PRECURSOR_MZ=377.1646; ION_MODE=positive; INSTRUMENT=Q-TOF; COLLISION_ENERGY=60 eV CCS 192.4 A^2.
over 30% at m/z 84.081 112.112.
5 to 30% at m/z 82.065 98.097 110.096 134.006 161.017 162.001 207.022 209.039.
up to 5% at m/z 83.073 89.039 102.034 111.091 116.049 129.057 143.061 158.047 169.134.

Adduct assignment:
[M+H]+
Formula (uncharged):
C18H24N4O3S
Q: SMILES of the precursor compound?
CCN1CCCC1CN(C)C(=O)c1nccc2c(S(N)(=O)=O)cccc12
